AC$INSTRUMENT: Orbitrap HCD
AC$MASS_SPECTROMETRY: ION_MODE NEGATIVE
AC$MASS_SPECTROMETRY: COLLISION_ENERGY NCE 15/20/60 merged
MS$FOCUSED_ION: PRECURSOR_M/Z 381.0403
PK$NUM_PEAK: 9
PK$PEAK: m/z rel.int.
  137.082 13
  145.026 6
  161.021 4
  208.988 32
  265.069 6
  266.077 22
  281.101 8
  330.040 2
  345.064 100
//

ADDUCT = [M+Cl]-
FORMULA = C13H13F3N4O2S
SMILES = N(c1cnc(N(C)C)nc1)S(=O)(=O)c1cccc(C(F)(F)F)c1
